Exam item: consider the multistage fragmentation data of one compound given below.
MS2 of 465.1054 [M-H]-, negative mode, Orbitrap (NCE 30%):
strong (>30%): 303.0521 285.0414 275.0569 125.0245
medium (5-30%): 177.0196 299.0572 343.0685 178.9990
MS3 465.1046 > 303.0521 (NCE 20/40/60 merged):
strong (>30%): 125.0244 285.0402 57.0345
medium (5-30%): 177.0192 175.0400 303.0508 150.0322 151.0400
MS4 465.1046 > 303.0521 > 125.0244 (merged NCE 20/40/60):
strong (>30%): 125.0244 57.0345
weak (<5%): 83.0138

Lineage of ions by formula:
C21H21O12- -(C6H10O5)-> C15H11O7- -(C9H6O4)-> C6H5O3-
Formula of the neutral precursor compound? C21H22O12. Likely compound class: Flavonoids. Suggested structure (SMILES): O=C1c2c(O)cc(OC3OC(CO)C(O)C(O)C3O)cc2OC(c2ccc(O)c(O)c2)C1O. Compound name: Taxifolin 7-glucoside.
